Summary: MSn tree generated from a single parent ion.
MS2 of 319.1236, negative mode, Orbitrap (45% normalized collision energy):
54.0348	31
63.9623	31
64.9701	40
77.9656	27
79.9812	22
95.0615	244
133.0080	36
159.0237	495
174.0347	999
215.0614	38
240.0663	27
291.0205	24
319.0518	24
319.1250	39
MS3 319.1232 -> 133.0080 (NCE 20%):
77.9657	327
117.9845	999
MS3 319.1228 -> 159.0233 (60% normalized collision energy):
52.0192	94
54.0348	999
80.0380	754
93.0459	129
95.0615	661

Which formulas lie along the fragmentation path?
C15H19N4O2S- -(C12H14N2)-> C3H5N2O2S-
C15H19N4O2S- -(C10H12N2)-> C5H7N2O2S-
1. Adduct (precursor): [M-H]-
2. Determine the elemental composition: C15H20N4O2S
3. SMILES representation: Cc1nn(C)cc1S(=O)(=O)NCC1Cc2ccccc2CN1
